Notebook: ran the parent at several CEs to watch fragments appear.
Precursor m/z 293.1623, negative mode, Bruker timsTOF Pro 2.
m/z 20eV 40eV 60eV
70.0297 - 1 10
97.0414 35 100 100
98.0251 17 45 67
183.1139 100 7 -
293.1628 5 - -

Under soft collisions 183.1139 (C9H15N2O2-) leads; under hard collisions 97.0414 (C4H5N2O-) leads.
Which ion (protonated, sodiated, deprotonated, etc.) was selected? [M-H]-
Suggest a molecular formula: C14H22N4O3
Give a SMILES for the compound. Cc1noc(CCNC(=O)C2CC(=O)N(CC(C)C)C2)n1
Compound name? N-[2-(3-methyl-1,2,4-oxadiazol-5-yl)ethyl]-1-(2-methylpropyl)-5-oxopyrrolidine-3-carboxamide
